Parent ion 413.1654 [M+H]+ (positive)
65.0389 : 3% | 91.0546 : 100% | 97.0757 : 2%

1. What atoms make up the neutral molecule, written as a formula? C21H24N4O3S
2. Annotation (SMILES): N#Cc1ccc(NC(=O)CCN2CCN(S(=O)(=O)Cc3ccccc3)CC2)cc1
3. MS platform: Bruker timsTOF Pro 2
4. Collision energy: 60 eV
5. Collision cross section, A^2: 210.5
